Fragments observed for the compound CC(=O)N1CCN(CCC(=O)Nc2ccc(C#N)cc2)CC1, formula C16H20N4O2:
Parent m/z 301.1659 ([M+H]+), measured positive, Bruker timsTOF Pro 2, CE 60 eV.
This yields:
big peaks [>30%]: 112.077 [C6H10NO+], 99.093 [C5H11N2+]. mid-size peaks [5-30%]: 141.103 [C7H13N2O+], 86.061 [C4H8NO+], 84.069 [C4H8N2+], 82.066 [C5H8N+], 70.067 [C4H8N+]. small peaks [<5%]: 117.046 [C7H5N2+], 102.035 [C7H4N+], 83.062 [C4H7N2+].
Ion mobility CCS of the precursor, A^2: 183.9
